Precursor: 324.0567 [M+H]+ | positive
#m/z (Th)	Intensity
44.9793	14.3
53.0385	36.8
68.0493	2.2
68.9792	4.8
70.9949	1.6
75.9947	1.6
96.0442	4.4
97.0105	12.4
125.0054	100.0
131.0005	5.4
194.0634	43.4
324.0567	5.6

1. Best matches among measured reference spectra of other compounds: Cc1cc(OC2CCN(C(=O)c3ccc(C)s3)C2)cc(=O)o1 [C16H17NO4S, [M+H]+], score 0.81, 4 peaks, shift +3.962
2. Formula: C14H14ClN3O2S
3. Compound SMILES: Cc1csc(C(=O)N2CCC(Oc3ncc(Cl)cn3)C2)c1
4. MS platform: Orbitrap ID-X, MSn scans merged into one pseudo-MS2
5. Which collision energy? stepped or merged NCE 20/30/40/60
